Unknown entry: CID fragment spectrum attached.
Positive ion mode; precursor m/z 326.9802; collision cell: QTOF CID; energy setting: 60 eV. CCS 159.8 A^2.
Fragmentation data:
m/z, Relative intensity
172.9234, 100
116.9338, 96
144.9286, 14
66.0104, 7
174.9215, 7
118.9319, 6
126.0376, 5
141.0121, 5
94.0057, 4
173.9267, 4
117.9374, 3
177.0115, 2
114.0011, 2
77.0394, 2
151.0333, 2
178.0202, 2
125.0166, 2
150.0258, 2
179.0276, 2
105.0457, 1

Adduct [M+H]+ -> M = 326.9802 - 1.0073 = 325.9729 Da
Elemental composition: C12H11BrN2O2S, +1.4 ppm, RDBE 8.
Assigned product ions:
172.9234 C5H2BrO2+, loss of C7H10N2S
144.9286 C4H2BrO+, loss of C8H10N2OS
141.0121 C5H5N2OS+, loss of C7H7BrO
116.9338 C3H2Br+, loss of C9H10N2O2S
66.0104 C4H2O+, loss of C8H10BrN2OS
Which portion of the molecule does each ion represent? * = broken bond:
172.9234 *C(=O)c1ccc(Br)o1
144.9286 *c1ccc(Br)o1
141.0121 *C(=O)N(*)c1nc(C)cs1
66.0104 *c1ccc(*)o1
ID: Cc1csc(N(C(=O)c2ccc(Br)o2)C2CC2)n1  FORMULA: C12H11BrN2O2S
